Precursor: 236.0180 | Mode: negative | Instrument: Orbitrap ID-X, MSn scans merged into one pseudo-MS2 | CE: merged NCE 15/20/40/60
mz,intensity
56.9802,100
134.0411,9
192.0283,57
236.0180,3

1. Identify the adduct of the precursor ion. [M-H]-
2. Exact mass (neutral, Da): 237.0260
3. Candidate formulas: C5H11Cl2F2N3O (+2.3 ppm), C11H8FNO2S (-3.0 ppm), C6H11N3O3S2 (+4.6 ppm); 9 CHNOPSFCl formulas within 5 ppm
4. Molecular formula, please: C11H8FNO2S
5. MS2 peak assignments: 192.0283 C10H7FNS-
6. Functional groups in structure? carboxylic acid, benzene ring, thiazole, aryl fluoride
7. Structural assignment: O=C(O)c1cnc(Cc2ccc(F)cc2)s1
8. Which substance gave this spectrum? 2-[(4-fluorophenyl)methyl]-1,3-thiazole-5-carboxylic acid
